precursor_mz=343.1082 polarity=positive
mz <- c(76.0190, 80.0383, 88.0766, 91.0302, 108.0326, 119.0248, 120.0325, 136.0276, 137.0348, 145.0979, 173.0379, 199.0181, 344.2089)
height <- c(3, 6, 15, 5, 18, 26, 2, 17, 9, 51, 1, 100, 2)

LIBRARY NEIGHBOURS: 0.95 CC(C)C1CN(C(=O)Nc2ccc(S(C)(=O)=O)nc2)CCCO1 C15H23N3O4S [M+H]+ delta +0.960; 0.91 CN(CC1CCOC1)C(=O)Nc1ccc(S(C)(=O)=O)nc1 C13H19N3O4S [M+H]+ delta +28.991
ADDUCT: [M+H]+
FORMULA: C13H18N4O5S
FRAGMENTS: 199.0181 C7H7N2O3S+; 145.0979 C6H13N2O2+; 136.0276 C6H4N2O2+; 119.0248 C6H3N2O+; 108.0326 C5H4N2O+
RDBE: 7
SMILES: CS(=O)(=O)c1ccc(NC(=O)NCC(=O)N2CCOCC2)cn1
NAME: 3-(6-methanesulfonylpyridin-3-yl)-1-[2-(morpholin-4-yl)-2-oxoethyl]urea
INSTRUMENT: Bruker timsTOF Pro 2
COLLISION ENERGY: stepped 20/40/60 eV
CCS: 185.2
